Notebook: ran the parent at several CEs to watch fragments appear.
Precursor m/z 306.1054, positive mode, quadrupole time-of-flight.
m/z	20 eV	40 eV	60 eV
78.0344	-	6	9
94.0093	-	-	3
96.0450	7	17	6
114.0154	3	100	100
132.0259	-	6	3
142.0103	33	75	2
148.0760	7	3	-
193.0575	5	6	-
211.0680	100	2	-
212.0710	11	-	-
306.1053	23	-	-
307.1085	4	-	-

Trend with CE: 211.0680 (C10H9F2N2O+) dominant early, 114.0154 (C5H2F2N+) dominant late.
Adduct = [M+H]+
Fragments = 211.0680 C10H9F2N2O+; 142.0103 C6H2F2NO+; 114.0154 C5H2F2N+; 96.0450 C5H6NO+
Formula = C15H13F2N3O2
Smiles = c1cccc(OC2CCN(C(=O)c3ncc(F)cc3F)C2)n1
Name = 3,5-difluoro-2-[3-(pyridin-2-yloxy)pyrrolidine-1-carbonyl]pyridine
